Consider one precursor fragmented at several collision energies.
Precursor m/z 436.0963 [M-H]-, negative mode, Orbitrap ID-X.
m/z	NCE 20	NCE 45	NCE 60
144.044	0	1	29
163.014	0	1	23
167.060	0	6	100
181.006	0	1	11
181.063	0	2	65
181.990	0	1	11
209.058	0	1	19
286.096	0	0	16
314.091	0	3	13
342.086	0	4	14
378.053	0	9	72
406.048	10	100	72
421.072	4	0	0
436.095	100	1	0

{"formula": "C22H19N3O5S", "smiles": "COc1cc(NC2=NS(=O)(=O)c3ccccc32)c(OC)cc1NC(=O)c1ccccc1"}
